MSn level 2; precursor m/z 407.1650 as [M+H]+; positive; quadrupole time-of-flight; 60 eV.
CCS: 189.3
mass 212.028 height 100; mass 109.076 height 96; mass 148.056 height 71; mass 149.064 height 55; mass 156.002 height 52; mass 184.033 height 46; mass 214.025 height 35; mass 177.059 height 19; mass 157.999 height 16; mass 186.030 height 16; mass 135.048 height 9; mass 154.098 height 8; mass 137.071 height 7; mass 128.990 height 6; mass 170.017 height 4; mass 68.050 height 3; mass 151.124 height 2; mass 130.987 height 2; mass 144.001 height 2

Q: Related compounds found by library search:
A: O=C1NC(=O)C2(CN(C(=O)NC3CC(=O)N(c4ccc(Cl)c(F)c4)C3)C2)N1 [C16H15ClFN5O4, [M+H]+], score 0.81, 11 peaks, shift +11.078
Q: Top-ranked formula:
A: C20H24ClFN4O2
Q: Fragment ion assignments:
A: 212.028 C10H8ClFNO+; 184.033 C9H8ClFN+; 156.002 C7H4ClFN+; 154.098 C7H12N3O+; 149.064 C9H8FN+; 148.056 C9H7FN+; 135.048 C8H6FN+; 109.076 C6H9N2+
Q: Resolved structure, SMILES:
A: Cc1nn(C(C)C)c(C)c1CC(=O)NC1CC(=O)N(c2ccc(Cl)c(F)c2)C1
